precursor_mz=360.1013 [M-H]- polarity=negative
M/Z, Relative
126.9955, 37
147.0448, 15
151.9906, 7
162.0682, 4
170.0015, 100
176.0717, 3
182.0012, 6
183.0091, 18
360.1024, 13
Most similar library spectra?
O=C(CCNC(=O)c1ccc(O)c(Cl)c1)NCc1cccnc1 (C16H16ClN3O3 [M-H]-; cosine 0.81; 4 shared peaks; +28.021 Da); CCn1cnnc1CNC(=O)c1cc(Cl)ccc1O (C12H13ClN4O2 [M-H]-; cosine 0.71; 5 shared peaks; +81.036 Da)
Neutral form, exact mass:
361.1081
What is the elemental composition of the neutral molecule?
C19H20ClNO4
Looking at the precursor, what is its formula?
C19H19ClNO4-
Which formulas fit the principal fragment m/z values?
182.0012 C8H5ClNO2-; 176.0717 C10H10NO2-; 170.0015 C7H5ClNO2-; 151.9906 C7H3ClNO-; 147.0448 C9H7O2-; 126.9955 C6H4ClO-
Ring/double-bond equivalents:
10
Groups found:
amide, phenol, methoxy, benzene ring, aryl chloride
Predicted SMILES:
COc1cc2c(cc1OC)CCN(C(=O)c1cc(Cl)ccc1O)CC2
Instrument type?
Bruker timsTOF Pro 2
Energy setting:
40 eV
Collision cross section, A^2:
190.0
